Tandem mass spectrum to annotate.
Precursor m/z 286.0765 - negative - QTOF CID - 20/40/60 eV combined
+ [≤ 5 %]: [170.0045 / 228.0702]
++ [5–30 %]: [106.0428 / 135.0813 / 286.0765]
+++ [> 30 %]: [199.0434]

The [M-H]- assignment implies a neutral mass of 286.0765 + 1.0073 = 287.0838 Da.
Against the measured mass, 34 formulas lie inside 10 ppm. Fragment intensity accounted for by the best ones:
C12H17NO5S +3.6 ppm, 100%
C14H14N3O2P +4.9 ppm, 100%
C13H10FN5O2 +6.7 ppm, 100%
Both C12H17NO5S and C14H14N3O2P account for the product ions equally. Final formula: C12H17NO5S (+3.6 ppm, RDBE 5).
Key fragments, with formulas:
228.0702 C10H14NO3S-, loss of C2H2O2
199.0434 C9H11O3S-, loss of C3H5NO2
135.0813 C9H11O-, loss of C3H5NO4S
106.0428 C7H6O-, loss of C5H10NO4S
Matched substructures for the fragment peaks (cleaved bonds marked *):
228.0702 *N(C)S(=O)(=O)c1ccc(OCC)cc1C
199.0434 *S(=O)(=O)c1ccc(OCC)cc1C
135.0813 *c1ccc(OCC)cc1C
106.0428 *Oc1ccc(*)c(C)c1
The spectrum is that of 2-(N-methyl-4-ethoxy-2-methylbenzenesulfonamido)acetic acid, C12H17NO5S, SMILES CCOc1ccc(S(=O)(=O)N(C)CC(=O)O)c(C)c1.
